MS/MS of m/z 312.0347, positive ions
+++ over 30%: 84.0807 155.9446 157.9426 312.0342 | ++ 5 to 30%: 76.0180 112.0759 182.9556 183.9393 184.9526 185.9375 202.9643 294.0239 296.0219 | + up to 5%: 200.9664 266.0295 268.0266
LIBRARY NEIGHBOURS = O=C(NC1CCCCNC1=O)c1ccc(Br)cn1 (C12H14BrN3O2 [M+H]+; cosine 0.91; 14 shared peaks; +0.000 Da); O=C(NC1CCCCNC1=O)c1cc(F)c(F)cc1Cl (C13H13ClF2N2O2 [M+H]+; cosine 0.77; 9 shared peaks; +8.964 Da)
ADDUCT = [M+H]+
FORMULA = C12H14BrN3O2
NEUTRAL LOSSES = H2O (water) to 294.0239
RDBE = 7
GROUPS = amide, lactam, pyridine, aryl bromide
SMILES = O=C(NC1CCCCNC1=O)c1ncccc1Br
INSTRUMENT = Bruker timsTOF Pro 2
COLLISION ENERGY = stepped 20/40/60 eV
CCS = 157.8
